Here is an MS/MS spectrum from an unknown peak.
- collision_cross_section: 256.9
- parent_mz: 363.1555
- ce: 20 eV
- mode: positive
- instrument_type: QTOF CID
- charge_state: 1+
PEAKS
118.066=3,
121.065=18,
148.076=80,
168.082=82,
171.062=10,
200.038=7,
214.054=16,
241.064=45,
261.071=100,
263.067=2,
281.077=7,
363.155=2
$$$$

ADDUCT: [M+H]+
FORMULA: C16H24F2N2O3S
SMILES: CN(C1CCCCC1)S(=O)(=O)NCCc1ccccc1OC(F)F
